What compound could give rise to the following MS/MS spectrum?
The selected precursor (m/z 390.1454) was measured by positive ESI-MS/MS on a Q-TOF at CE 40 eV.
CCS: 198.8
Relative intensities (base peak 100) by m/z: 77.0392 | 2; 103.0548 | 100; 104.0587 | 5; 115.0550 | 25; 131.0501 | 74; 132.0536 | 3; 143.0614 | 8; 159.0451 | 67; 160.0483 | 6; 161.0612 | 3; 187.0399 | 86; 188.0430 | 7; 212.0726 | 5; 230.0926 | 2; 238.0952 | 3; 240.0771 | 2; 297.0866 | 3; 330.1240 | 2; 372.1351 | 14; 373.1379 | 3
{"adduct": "[M+H]+", "formula": "C22H19N3O4", "groups": "amide, benzene ring, pyrazole", "smiles": "Cc1ccc2oc(C(=O)Nc3c(C)n(C)n(-c4ccccc4)c3=O)cc(=O)c2c1"}
